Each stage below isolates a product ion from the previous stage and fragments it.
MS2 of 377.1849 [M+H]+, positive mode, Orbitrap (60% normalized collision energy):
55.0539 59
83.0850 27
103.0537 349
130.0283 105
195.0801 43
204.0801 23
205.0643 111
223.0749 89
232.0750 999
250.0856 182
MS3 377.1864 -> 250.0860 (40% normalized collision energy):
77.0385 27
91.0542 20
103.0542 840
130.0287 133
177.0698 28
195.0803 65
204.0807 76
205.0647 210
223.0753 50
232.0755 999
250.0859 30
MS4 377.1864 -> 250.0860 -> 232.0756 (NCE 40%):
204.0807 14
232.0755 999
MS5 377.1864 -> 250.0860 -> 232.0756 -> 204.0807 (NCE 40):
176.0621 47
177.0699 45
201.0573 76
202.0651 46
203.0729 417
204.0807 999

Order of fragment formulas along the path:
C23H25N2O3+ -(C7H13NO)-> C16H12NO2+ -(H2O)-> C16H10NO+ -(CO)-> C15H10N+
FORMULA: C23H24N2O3
SMILES: O=C(NC1CCCCC1)C(Cc1ccccc1)N1C(=O)c2ccccc2C1=O
